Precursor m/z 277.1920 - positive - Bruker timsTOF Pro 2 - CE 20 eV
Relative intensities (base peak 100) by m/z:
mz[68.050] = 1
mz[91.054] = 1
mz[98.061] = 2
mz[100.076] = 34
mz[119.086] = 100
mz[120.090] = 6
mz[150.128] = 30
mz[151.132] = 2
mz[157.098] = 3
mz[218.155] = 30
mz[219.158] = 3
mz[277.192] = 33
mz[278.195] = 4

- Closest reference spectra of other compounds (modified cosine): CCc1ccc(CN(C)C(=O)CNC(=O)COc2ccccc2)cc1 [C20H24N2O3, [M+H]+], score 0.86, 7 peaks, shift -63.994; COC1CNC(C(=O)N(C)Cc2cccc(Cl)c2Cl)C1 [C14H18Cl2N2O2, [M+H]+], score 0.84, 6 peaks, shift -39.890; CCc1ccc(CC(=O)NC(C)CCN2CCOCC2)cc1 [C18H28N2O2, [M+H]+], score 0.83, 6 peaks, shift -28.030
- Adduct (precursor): [M+H]+
- Formula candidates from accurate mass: C13H25FN2O3 (-0.7 ppm), C14H29O3P (-2.6 ppm), C16H24N2O2 (+3.4 ppm), C13H28N2O2S (-8.8 ppm); 9 CHNOPSFCl formulas within 10 ppm
- Based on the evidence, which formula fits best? C16H24N2O2
- Write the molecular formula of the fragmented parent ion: C16H25N2O2+
- Which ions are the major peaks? 150.128 C10H16N+, 119.086 C9H11+, 100.076 C5H10NO+
- SMILES: COC1CNC(C(=O)N(C)Cc2cc(C)ccc2C)C1
